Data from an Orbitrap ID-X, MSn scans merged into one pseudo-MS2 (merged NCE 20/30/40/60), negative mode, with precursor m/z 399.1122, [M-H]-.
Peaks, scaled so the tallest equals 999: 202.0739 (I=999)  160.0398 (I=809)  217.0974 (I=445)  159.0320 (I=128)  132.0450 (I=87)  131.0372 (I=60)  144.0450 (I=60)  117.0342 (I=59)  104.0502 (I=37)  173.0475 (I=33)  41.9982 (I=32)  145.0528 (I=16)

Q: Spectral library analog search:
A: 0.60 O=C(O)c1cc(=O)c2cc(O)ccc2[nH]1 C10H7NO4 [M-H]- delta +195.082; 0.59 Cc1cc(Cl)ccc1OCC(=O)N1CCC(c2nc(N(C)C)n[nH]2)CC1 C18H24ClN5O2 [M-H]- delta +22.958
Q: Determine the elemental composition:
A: C21H21ClN2O4
Q: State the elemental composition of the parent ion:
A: C21H20ClN2O4-
Q: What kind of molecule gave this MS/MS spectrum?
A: Benzene and substituted derivatives
Q: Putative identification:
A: 1'-[2-(3-CHLORO-4-METHOXYPHENYL)ACETYL]-5-METHOXY-1,2-DIHYDROSPIRO[INDOLE-3,3'-PYRROLIDIN]-2-ONE
Q: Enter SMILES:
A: COc1ccc2c(c1)C1(CCN(C(=O)Cc3ccc(OC)c(Cl)c3)C1)C(=O)N2
